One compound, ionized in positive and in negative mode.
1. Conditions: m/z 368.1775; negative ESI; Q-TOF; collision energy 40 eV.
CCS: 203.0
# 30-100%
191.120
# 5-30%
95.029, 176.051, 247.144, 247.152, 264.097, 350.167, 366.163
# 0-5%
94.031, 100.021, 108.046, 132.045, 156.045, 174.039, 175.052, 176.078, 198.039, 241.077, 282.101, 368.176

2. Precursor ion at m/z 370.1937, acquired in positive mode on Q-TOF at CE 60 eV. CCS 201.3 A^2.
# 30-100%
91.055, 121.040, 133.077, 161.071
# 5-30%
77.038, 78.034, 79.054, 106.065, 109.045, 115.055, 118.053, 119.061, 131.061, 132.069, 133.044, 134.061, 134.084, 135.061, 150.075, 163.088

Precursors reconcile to 369.1848 from 368.1775 as [M-H]-; 369.1864 from 370.1937 as [M+H]+.
{"formula": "C21H24FN3O2", "fragments": "from the [M-H]- precursor, 350.167 C21H21FN3O-; 264.097 C16H11FN3-; 191.120 C11H15N2O-; 132.045 C8H6NO-; 95.029 C6H4F-", "smiles": "CC1CN(c2ccc(C(=O)NC3(c4cccc(F)c4)CC3)cn2)CC(C)O1"}
